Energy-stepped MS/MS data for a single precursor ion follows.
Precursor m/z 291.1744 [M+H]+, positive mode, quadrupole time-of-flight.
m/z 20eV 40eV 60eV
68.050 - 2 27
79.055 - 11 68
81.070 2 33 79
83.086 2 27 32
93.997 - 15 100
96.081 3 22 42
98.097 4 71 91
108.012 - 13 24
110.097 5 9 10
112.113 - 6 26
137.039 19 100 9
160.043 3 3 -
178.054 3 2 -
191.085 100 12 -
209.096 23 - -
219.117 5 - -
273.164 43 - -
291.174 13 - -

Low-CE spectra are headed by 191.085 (C7H15N2O2S+); high-CE spectra are headed by 93.997 (CH4NO2S+).
Which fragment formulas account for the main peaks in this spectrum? 273.164 C13H25N2O2S+, 209.096 C7H17N2O3S+, 191.085 C7H15N2O2S+, 112.113 C7H14N+, 110.097 C7H12N+, 108.012 C2H6NO2S+, 98.097 C6H12N+, 96.081 C6H10N+
What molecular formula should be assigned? C13H26N2O3S
Inferred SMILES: N(C)(C1CCCCC1)S(=O)(=O)N1CCCC(O)CC1
What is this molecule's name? N-cyclohexyl-4-hydroxy-N-methylazepane-1-sulfonamide
